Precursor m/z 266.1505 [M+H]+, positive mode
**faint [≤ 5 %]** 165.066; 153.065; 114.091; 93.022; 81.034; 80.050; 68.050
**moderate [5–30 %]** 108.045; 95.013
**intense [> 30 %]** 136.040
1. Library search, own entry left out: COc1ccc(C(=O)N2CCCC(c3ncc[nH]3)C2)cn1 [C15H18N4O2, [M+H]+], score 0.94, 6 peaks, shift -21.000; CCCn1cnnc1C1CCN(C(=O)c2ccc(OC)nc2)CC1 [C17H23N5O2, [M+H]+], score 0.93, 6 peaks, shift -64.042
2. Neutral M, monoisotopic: 265.1426
3. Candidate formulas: C10H20FN3O4 (-2.1 ppm), C13H19N3O3 (+2.2 ppm), C11H24NO4P (-4.0 ppm), C12H24ClNO3 (-4.7 ppm), C8H20ClN7O (+5.4 ppm); 10 CHNOPSFCl formulas within 10 ppm
4. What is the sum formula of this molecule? C13H19N3O3
5. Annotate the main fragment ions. 165.066 C8H9N2O2+; 136.040 C7H6NO2+; 114.091 C6H12NO+; 108.045 C6H6NO+; 80.050 C5H6N+
6. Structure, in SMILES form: c1cc(C(=O)NCCC(=O)NCCC)cnc1OC
7. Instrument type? Bruker timsTOF Pro 2
8. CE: 40 eV
9. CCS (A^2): 166.0
